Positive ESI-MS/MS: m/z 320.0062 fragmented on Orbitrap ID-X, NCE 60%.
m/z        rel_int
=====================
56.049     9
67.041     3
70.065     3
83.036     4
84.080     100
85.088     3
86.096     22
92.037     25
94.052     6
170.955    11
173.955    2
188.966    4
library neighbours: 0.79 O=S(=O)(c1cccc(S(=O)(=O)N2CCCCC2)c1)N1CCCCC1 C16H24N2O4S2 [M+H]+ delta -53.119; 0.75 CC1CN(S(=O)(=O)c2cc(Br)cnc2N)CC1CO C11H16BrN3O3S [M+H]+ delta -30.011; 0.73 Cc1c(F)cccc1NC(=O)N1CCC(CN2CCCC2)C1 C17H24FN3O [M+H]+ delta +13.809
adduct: [M+H]+
formula: C10H14BrN3O2S
fragments: 170.955 C5H4BrN2+; 94.052 C5H6N2+; 92.037 C5H4N2+; 86.096 C5H12N+; 84.080 C5H10N+; 56.049 C3H6N+
smiles: Nc1ncc(Br)cc1S(=O)(=O)N1CCCCC1
